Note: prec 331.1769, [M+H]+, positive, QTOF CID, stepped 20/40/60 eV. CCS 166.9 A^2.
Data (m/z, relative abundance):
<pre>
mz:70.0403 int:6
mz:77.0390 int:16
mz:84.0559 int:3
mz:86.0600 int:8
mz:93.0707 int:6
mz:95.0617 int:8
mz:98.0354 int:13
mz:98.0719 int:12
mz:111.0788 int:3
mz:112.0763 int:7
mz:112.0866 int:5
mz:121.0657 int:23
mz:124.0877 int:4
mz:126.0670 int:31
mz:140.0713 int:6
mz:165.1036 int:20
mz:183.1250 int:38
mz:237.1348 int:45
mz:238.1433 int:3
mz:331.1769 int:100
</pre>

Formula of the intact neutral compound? C17H22N4O3
SMILES: C(C)(Oc1ccccc1)C(=O)N1CCOC(c2nncn2CC)C1
